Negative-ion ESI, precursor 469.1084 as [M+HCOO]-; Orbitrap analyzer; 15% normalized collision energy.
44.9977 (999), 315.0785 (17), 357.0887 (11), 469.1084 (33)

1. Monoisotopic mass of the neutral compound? 424.1111
2. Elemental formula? C21H25ClO5S
3. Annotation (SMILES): CCOc1ccc(Cc2cc(C3OC(SC)C(O)C(O)C3O)ccc2Cl)cc1
4. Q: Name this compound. Sotagliflozin
